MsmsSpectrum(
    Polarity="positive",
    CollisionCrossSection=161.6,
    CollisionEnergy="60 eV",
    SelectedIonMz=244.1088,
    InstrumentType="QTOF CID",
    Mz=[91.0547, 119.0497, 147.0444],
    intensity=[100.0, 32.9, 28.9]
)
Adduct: [M+H]+
Neutral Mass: 243.1008
Formula: C13H13N3O2
Fragments: 147.0444 C9H7O2+, 119.0497 C8H7O+, 91.0547 C7H7+
Smiles: c12cc(C(=O)Nc3cnn(C)c3)ccc1OCC2
